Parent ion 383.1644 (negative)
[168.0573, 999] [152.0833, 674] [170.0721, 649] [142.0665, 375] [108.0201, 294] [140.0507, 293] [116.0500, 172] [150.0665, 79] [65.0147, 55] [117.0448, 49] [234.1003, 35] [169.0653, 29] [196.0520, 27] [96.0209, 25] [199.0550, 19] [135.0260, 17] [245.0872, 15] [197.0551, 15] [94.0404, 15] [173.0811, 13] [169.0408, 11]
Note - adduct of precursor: [M-H]-. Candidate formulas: C16H22F2N6O3 (-1.2 ppm), C19H21FN6O2 (+1.8 ppm), C19H30ClN2O2P (-4.3 ppm), C17H33ClO5S (-5.3 ppm), C27H22F2 (+7.1 ppm); 90 CHNOPSFCl formulas within 10 ppm. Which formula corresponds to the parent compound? C19H21FN6O2. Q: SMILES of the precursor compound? O=C(Cn1nc2n(c1=O)CCCCC2)Nc1ccnn1Cc1ccccc1F. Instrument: Bruker timsTOF Pro 2. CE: 60 eV. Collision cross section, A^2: 188.1.
